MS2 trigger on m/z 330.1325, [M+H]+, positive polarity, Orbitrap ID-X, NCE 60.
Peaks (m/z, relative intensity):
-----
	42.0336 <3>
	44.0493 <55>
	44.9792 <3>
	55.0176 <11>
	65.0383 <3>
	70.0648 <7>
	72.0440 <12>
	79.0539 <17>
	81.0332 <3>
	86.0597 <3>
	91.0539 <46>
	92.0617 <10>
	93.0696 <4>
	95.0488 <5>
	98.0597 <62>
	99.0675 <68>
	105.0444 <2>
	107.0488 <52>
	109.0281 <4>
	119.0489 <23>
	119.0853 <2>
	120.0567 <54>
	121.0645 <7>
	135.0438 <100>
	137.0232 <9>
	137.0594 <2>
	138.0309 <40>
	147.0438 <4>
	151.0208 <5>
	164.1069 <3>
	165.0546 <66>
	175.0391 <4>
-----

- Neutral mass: 329.1263
- Parent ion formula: C18H20NO5+
- Fragmentation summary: 165.0546 C9H9O3+; 135.0438 C8H7O2+; 120.0567 C8H8O+; 107.0488 C7H7O+; 99.0675 C5H9NO+; 98.0597 C5H8NO+; 91.0539 C7H7+; 44.0493 C2H6N+
- m/z 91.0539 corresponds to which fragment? C7H7+
- Interpret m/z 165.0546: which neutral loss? C9H11NO2
- Chemical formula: C18H19NO5
- Ring/double-bond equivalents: 10
- Substructure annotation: amide; benzene ring
- Structure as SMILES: N(CCOc1ccccc1)C(=O)C(C)Oc1ccc2c(c1)OCO2
